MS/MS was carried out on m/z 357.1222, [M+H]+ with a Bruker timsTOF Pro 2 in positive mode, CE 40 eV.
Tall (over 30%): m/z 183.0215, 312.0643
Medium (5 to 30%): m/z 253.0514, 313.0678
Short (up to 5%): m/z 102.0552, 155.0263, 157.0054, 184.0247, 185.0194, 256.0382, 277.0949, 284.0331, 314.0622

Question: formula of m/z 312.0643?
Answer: C14H15ClNO5+
Question: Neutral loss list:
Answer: C2H7N (dimethylamine or ethylamine) to 312.0643
Question: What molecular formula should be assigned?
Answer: C16H21ClN2O5
Question: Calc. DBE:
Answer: 7
Question: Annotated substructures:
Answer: carboxylic acid, amide, tertiary amine, benzene ring, aryl chloride
Question: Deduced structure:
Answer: CN(C)CCN(CC(=O)O)C(=O)Cc1cc(Cl)c2c(c1)OCCO2
